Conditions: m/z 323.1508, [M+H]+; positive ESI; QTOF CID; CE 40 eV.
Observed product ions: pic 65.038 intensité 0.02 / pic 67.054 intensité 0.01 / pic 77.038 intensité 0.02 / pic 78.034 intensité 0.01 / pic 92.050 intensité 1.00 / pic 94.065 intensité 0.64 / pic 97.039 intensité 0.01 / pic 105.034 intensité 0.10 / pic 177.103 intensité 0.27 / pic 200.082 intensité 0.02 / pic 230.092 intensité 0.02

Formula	C18H18N4O2
Smiles	c1ccc(-c2nc(C3COCCN3Cc3cccnc3)no2)cc1
